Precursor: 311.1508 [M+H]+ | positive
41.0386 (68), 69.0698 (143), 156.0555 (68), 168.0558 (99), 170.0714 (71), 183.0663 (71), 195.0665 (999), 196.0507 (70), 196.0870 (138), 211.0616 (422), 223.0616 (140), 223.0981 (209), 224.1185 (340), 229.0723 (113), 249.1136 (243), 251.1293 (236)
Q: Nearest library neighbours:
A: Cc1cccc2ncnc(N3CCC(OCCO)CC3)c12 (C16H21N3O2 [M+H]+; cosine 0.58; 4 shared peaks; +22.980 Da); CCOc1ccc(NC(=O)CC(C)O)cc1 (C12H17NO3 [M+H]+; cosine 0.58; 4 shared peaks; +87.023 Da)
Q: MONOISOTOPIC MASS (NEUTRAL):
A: 310.1430
Q: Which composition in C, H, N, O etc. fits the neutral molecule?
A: C17H18N4O2
Q: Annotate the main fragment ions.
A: 224.1185 C14H14N3+, 211.0616 C11H7N4O+, 195.0665 C11H7N4+
Q: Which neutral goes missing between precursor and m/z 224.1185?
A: C3H5NO2
Q: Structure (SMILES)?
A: C1CCCCN1c1nc2ccccc2nc1C(C#N)C(=O)OC
Q: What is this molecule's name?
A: methyl cyano[3-(1-piperidinyl)-2-quinoxalinyl]acetate
Q: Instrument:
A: Orbitrap ID-X
Q: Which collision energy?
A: NCE 60
